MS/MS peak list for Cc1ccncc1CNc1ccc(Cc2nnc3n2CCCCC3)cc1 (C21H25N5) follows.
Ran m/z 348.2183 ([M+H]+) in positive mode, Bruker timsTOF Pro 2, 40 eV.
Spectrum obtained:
STRONG: m/z 106.0654 [C7H8N+],150.1033 [C8H12N3+],157.0984,211.1233 [C14H15N2+],242.1533 [C14H18N4+],243.1596 [C14H19N4+],348.2162 [C21H26N5+]
MEDIUM: m/z 112.0758,114.0917,138.1029 [C7H12N3+],181.0525,224.0583
WEAK: m/z 88.0756,96.0804,131.1195,198.0803
CCS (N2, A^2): 183.0
